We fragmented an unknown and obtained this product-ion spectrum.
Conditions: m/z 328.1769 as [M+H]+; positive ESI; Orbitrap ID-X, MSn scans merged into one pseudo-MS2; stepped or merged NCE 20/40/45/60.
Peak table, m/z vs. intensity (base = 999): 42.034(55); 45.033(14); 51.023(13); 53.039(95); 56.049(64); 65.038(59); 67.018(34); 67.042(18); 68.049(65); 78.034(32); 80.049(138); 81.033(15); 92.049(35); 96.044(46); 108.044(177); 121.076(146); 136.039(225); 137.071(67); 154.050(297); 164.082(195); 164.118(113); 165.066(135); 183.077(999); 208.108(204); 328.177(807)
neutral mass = 327.1695
precursor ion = C17H22N5O2+
fragments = 208.108 C10H14N3O2+, 165.066 C8H9N2O2+, 164.118 C9H14N3+, 164.082 C8H10N3O+, 136.039 C7H6NO2+, 121.076 C7H9N2+, 108.044 C6H6NO+, 80.049 C5H6N+
formula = C17H21N5O2
rdbe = 10
groups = amide, pyridine, piperazine
smiles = Cc1nn(C)c(=O)c(C(=O)N2CCN(c3ccccn3)CC2)c1C
